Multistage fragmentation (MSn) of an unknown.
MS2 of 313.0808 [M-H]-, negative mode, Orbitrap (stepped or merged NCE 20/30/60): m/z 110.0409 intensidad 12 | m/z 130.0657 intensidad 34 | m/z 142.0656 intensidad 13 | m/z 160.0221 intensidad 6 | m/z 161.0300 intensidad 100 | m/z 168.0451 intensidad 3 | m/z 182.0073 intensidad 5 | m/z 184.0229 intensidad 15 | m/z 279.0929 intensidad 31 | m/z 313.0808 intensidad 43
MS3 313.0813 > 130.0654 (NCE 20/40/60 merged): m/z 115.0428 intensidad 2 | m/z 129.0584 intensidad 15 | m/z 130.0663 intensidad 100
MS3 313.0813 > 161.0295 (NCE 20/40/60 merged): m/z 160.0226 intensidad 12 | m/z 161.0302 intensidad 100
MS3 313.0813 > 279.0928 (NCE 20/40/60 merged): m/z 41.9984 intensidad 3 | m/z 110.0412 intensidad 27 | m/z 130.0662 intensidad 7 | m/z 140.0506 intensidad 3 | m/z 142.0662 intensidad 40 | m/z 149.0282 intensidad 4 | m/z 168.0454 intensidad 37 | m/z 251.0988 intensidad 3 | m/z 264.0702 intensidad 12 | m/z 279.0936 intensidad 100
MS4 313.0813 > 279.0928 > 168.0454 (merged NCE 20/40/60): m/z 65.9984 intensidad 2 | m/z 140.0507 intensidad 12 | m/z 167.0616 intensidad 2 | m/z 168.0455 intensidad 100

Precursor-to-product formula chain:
C17H14FN2OS- -(C8H6FNOS)-> C9H8N-
C17H14FN2OS- -(C8H7FNO)-> C9H7NS-
C17H14FN2OS- -(H2S)-> C17H12FN2O-
Formula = C17H15FN2OS
Smiles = Cc1[nH]c2ccccc2c1SCC(=O)Nc1ccc(F)cc1
